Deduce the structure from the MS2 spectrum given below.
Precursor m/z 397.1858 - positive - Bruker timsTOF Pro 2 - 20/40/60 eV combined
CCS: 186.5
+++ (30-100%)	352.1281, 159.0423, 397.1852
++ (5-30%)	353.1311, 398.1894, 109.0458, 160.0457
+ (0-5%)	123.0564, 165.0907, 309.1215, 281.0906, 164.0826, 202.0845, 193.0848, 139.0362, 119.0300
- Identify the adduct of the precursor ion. [M+H]+
- Give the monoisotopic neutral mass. 396.1773
- Composition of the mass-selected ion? C19H24F3N4O2+
- Annotate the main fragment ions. 352.1281 C17H17F3N3O2+; 159.0423 C8H6F3+
- Annotation, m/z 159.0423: C8H6F3+
- Name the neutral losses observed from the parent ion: C2H7N (dimethylamine or ethylamine) to 352.1281
- Provide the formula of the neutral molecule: C19H23F3N4O2
- How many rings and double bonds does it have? 9
- Which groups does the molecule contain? amide; tertiary amine; benzene ring; trifluoromethyl
- Identify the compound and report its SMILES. Cc1nc(C(=O)N(CCN(C)C)Cc2cccc(C(F)(F)F)c2)c(=O)[nH]c1C
